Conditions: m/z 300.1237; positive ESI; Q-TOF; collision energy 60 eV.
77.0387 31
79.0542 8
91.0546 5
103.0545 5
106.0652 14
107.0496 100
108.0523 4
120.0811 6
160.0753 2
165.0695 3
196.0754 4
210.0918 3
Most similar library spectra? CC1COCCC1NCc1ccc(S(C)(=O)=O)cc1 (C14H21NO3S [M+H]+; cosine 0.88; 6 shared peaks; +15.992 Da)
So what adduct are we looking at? [M+H]+
Formula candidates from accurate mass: C17H17NO4 (+2.2 ppm), C9H22ClN5O2S (-6.2 ppm), C12H23F2NOS2 (-8.3 ppm), C10H22FN3O2S2 (+8.9 ppm), C11H22ClNO6 (+9.6 ppm); 33 CHNOPSFCl formulas within 10 ppm
Write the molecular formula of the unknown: C17H17NO4
Assigned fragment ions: 120.0811 C8H10N+, 107.0496 C7H7O+, 106.0652 C7H8N+, 103.0545 C8H7+, 91.0546 C7H7+, 79.0542 C6H7+, 77.0387 C6H5+
Indicative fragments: 107.0496 = hydroxybenzyl; 91.0546 = benzyl/tropylium; 77.0387 = phenyl
What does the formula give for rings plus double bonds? 10
What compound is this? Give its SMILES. Cc1cc(C)c(C(=O)O)cc1NC(=O)Cc1ccc(O)cc1
Give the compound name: 5-[2-(4-hydroxyphenyl)acetamido]-2,4-dimethylbenzoic acid
